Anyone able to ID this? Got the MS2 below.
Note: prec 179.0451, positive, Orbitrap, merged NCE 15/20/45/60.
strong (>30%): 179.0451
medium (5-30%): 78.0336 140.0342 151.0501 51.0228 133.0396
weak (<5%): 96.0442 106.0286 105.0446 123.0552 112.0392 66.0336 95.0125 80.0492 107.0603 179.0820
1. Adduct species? [M+H]+
2. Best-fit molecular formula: C8H6N2O3
3. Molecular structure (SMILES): O=C(O)c1ccc2nc(O)cn2c1
